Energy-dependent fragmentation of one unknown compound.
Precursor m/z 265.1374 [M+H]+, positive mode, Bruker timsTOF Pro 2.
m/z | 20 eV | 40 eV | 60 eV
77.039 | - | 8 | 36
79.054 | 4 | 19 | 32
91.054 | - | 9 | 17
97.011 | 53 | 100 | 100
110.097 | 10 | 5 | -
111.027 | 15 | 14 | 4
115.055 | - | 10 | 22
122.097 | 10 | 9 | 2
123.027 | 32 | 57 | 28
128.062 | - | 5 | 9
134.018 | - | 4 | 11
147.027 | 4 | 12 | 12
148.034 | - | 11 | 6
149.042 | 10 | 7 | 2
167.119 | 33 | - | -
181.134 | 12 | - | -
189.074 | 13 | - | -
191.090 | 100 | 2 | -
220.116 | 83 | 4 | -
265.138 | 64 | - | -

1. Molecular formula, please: C14H20N2OS
2. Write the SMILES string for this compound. NC(=O)CN1CCCCCC1C=Cc1cccs1
3. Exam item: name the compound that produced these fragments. 2-{2-[2-(thiophen-2-yl)ethenyl]azepan-1-yl}acetamide
